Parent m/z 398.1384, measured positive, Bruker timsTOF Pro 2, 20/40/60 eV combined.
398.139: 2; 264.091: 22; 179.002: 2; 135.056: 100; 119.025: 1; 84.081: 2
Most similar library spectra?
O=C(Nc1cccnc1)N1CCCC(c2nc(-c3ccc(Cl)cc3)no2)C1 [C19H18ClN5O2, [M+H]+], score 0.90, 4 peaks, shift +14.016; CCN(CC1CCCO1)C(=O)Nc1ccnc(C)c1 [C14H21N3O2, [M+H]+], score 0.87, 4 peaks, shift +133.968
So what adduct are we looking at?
[M+H]+
Neutral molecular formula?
C20H20ClN5O2
Can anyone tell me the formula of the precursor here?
C20H21ClN5O2+
Groups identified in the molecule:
urea; benzene ring; pyridine; piperidine; aryl chloride
Structure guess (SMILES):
c1(-c2noc(C3CCCN(C(=O)Nc4ccnc(C)c4)C3)n2)ccc(Cl)cc1
Annotated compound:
3-[3-(4-chlorophenyl)-1,2,4-oxadiazol-5-yl]-N-(2-methylpyridin-4-yl)piperidine-1-carboxamide
